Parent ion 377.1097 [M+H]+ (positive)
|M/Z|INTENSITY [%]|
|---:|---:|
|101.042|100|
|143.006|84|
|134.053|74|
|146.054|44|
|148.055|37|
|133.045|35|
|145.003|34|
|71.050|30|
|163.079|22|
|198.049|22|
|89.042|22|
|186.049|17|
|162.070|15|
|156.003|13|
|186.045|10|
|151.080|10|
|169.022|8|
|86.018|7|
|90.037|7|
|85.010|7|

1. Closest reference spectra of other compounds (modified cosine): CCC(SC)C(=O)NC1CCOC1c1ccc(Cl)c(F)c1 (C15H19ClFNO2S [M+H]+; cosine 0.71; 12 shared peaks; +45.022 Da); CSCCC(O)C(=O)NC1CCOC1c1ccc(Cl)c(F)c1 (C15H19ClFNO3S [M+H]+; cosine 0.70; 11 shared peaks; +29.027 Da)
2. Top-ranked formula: C16H22ClFN2O3S
3. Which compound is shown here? rac-1-[(2R,3S)-2-(4-chloro-3-fluorophenyl)oxolan-3-yl]-3-[4-hydroxy-1-(methylsulfanyl)butan-2-yl]urea
4. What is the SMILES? CSCC(CCO)NC(=O)NC1CCOC1c1ccc(Cl)c(F)c1
5. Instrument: Bruker timsTOF Pro 2
6. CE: 60 eV
7. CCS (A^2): 180.1
